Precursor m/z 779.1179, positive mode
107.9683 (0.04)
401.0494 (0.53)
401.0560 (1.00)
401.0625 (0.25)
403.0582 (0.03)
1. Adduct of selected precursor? [2M+Na]+
2. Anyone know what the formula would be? C15H14N4O6S
3. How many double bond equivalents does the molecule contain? 11
4. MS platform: Bruker timsTOF Pro 2
5. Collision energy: 20/40 eV combined
